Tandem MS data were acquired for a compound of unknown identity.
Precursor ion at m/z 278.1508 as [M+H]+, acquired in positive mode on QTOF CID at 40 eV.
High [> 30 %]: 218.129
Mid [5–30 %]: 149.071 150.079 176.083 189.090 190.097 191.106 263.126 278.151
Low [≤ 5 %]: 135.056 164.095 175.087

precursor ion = C14H20N3O3+
fragments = 218.129 C12H16N3O+, 176.083 C9H10N3O+, 150.079 C8H10N2O+
formula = C14H19N3O3
rdbe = 7
smiles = COc1c(C)nc(C2CC2)nc1N1CCC(C(=O)O)C1
